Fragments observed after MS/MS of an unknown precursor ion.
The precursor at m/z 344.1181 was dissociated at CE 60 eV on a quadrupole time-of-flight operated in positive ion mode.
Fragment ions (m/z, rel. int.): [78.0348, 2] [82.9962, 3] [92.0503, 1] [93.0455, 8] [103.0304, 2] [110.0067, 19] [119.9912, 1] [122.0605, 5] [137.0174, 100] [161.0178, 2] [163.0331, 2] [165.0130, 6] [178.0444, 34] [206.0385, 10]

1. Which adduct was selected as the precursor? [M+H]+
2. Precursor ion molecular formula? C16H18N5O2S+
3. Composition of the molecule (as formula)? C16H17N5O2S
4. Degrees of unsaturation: 11
5. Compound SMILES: s1c(C(=O)NCc2cc(OC)ccn2)c(C)c2c(N)nc(C)nc12
